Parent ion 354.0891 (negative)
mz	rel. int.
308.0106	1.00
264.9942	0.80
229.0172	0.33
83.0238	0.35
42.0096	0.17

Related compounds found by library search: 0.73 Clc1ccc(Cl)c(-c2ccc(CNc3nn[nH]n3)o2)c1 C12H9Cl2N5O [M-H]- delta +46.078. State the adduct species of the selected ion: [M+Cl]-. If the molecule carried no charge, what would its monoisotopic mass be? 319.1200. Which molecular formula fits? C15H18ClN5O. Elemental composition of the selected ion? C15H18Cl2N5O-. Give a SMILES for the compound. Cc1ccc(NC(=O)NCc2ccnc(N(C)C)n2)cc1Cl. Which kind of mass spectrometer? Orbitrap ID-X, MSn scans merged into one pseudo-MS2. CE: stepped or merged NCE 15/20/40/60.
